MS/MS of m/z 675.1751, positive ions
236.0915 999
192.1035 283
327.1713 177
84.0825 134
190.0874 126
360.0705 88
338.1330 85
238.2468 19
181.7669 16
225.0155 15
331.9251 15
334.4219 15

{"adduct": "[2M+H]+", "formula": "C15H16ClN3O4", "groups": "carboxylic acid, amide, piperidine, furan, pyrazole, aryl chloride", "smiles": "O=C(O)C1CCCCN1C(=O)c1ccc(Cn2cc(Cl)cn2)o1", "instrument": "Bruker timsTOF Pro 2", "collision_energy": "20/40/60 eV combined"}
